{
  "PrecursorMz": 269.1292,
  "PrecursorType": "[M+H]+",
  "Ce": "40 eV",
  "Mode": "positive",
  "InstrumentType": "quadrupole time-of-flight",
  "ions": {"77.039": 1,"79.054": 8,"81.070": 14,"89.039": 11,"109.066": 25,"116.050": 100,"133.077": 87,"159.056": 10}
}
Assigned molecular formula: C16H16N2O2. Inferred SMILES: N#Cc1ccccc1CN1C(=O)CC2(CCCC2)C1=O. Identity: 2-({1,3-dioxo-2-azaspiro[4.4]nonan-2-yl}methyl)benzonitrile.
